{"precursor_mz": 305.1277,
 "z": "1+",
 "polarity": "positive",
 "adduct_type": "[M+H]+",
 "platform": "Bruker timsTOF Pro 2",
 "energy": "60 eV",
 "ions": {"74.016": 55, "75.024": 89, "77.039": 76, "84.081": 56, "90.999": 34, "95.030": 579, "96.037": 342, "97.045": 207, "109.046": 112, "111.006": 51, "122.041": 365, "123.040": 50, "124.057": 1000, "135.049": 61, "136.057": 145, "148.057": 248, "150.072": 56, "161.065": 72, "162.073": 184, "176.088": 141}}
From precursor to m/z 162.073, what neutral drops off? C7H7F2N. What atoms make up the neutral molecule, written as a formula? C14H16F4N2O. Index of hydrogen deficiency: 6. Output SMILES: O=C(CC(F)(F)F)NCC1CCN(c2ccc(F)cc2)C1.
